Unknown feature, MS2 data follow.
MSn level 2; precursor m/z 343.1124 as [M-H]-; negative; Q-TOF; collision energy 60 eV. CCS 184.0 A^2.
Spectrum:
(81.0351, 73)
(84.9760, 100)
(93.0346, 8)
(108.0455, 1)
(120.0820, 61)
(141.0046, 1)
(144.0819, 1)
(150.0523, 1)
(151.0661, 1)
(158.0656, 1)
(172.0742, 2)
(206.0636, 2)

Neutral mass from [M-H]-: 343.1124 + 1.0073 = 344.1197 Da.
Accurate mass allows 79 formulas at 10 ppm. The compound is C18H20N2O3S (+0.6 ppm, 10 rings plus double bonds).
With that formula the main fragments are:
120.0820 C8H10N-, loss of C10H9NO3S
93.0346 C6H5O-, loss of C12H14N2O2S
84.9760 C3HOS-, loss of C15H18N2O2
81.0351 C5H5O-, loss of C13H14N2O2S
Substructure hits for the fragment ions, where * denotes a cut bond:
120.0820 *Nc1cccc(C)c1C
81.0351 *c1ccc(C)o1
The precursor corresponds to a C18H20N2O3S species with structure Cc1ccc(C(=O)N2CSCC2C(=O)Nc2cccc(C)c2C)o1.
